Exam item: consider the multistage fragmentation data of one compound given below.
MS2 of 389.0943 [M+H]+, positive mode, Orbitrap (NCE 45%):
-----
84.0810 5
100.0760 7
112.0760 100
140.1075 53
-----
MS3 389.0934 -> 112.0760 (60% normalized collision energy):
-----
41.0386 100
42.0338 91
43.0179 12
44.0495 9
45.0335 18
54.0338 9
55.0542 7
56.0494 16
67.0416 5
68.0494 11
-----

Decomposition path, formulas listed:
C16H22ClN2O5S+ -(C10H12ClNO4S)-> C6H10NO+
Determine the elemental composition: C16H21ClN2O5S
Best-matching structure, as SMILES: O1CCN(C2(CNS(=O)(=O)c3cc(C(=O)O)cc(Cl)c3C)CC2)CC1
